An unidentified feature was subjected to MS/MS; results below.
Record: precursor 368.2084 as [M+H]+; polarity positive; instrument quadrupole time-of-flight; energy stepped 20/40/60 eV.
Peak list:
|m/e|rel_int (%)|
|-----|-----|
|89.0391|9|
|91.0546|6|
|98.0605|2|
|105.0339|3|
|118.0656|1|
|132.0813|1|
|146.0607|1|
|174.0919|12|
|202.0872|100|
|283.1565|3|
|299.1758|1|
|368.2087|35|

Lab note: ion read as [M+H]+, so M = 368.2084 - 1.0073 = 367.2011 Da.
Formula: C20H25N5O2, +0.8 ppm, RDBE 11 (one of 34 candidates at 10 ppm).
Sub-formulas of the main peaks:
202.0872 C12H12NO2+, loss of C8H14N4
174.0919 C11H12NO+, loss of C9H14N4O
91.0546 C7H7+, loss of C13H19N5O2; benzyl/tropylium
89.0391 C7H5+, loss of C13H21N5O2
Substructures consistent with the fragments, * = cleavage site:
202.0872 *C(=O)c1ccc(CN2CCCC2=O)cc1
174.0919 *c1ccc(CN2CCCC2=O)cc1
91.0546 *Cc1ccc(*)cc1
89.0391 *Cc1ccc(*)cc1
Annotated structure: 1-[(4-{4-[(1H-1,2,4-triazol-1-yl)methyl]piperidine-1-carbonyl}phenyl)methyl]pyrrolidin-2-one (C20H25N5O2), O=C1CCCN1Cc1ccc(C(=O)N2CCC(Cn3cncn3)CC2)cc1
